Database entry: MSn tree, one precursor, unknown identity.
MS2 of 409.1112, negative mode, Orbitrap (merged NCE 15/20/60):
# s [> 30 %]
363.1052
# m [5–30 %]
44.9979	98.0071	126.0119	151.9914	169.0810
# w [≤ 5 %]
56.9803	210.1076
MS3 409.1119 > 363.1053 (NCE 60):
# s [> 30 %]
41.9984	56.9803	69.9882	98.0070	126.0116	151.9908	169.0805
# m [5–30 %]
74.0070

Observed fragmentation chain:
C18H22ClN4O3S- -(CH2O2)-> C17H20ClN4OS-
- Precursor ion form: [M+HCOO]-
- Deduce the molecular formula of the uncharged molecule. C17H21ClN4OS
- What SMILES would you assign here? Cc1nc(CN2CCCN(C(=O)Nc3cccc(Cl)c3)CC2)cs1
